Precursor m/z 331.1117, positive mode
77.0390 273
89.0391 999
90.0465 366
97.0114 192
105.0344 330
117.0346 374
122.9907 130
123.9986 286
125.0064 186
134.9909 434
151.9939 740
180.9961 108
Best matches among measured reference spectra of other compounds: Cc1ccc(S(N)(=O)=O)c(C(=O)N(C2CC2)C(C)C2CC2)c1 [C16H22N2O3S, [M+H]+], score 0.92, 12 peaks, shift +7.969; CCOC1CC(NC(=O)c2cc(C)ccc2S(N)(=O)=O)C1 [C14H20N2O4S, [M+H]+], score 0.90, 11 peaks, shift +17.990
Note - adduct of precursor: [M+H]+
Write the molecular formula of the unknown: C17H18N2O3S
Elemental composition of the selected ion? C17H19N2O3S+
Major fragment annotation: 151.9939 C7H4O2S+; 134.9909 C7H3OS+; 89.0391 C7H5+
Structural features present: amide; sulfonamide; benzene ring
Suggested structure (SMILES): Cc1ccc(S(N)(=O)=O)c(C(=O)N2CCc3c(C)cccc32)c1
MS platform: Bruker timsTOF Pro 2
Which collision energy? 60 eV
Collision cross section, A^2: 180.2
